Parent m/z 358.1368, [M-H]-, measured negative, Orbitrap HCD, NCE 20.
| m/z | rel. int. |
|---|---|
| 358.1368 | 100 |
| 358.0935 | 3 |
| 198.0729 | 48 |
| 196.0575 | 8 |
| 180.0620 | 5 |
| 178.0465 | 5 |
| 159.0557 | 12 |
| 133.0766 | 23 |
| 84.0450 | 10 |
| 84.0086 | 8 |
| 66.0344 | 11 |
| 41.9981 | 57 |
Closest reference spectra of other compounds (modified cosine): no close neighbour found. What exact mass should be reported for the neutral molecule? 359.1445. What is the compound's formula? C19H19F2N3O2. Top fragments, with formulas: 159.0557 C9H7N2O-; 133.0766 C8H9N2-; 84.0450 C4H6NO-; 66.0344 C4H4N-; 41.9981 CNO-. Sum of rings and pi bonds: 11. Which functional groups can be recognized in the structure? alcohol; urea; benzene ring; pyridine; pyrrolidine; aryl fluoride. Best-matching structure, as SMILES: O=C(Nc1ccc2c(n1)CCC2)N1CC(O)CC1c1ccc(F)c(F)c1.
